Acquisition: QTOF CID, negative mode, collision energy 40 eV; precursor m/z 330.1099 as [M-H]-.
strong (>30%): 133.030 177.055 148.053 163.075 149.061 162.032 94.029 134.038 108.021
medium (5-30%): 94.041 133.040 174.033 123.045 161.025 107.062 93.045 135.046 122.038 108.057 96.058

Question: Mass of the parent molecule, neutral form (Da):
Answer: 331.1168
Question: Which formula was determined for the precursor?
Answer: C16H16N3O5-
Question: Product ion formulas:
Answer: 177.055 C10H9O3-; 148.053 C7H6N3O-; 133.030 C8H5O2-
Question: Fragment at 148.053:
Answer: C7H6N3O-
Question: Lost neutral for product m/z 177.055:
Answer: C6H7N3O2
Question: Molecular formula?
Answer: C16H17N3O5
Question: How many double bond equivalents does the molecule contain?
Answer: 10
Question: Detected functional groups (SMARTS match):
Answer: carboxylic acid; amide; methoxy; benzene ring; pyrazole
Question: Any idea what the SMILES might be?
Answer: O1CC(C(=O)Nc2cnn(CC(=O)O)c2)Cc2ccc(OC)cc21
